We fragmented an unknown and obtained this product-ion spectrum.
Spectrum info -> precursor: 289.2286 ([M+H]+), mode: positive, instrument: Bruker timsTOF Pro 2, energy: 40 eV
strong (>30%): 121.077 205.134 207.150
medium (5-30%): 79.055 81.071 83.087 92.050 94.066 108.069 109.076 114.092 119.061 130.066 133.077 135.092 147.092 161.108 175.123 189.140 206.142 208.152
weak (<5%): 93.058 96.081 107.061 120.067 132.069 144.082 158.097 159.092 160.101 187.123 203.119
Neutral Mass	288.2202
Precursor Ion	C18H29N2O+
Fragments	207.150 C12H19N2O+, 205.134 C12H17N2O+, 121.077 C7H9N2+
Formula	C18H28N2O
Rdbe	6
Groups	alcohol; aniline nitrogen; benzene ring; piperidine
Smiles	CC(Nc1ccccc1N1CCC(CO)CC1)C1CCC1
